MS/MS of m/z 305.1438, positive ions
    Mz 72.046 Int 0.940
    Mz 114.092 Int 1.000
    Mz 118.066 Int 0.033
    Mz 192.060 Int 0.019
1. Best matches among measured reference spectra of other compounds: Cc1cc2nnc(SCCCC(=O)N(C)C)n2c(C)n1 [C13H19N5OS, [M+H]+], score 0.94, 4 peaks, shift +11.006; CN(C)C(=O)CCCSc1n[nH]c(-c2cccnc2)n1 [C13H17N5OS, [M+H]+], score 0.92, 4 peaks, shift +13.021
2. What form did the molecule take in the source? [M+H]+
3. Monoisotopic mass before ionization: 304.1358
4. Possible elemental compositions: C7H22ClFN8S (+1.5 ppm), C15H20N4OS (+2.4 ppm), C7H16F4N8O (-5.9 ppm); 32 CHNOPSFCl formulas within 10 ppm
5. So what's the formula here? C15H20N4OS
6. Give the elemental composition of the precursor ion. C15H21N4OS+
7. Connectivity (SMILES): Cc1ccc(-c2nnc(SCCCC(=O)N(C)C)[nH]2)cc1
8. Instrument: Bruker timsTOF Pro 2
9. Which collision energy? 60 eV
10. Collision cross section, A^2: 172.7
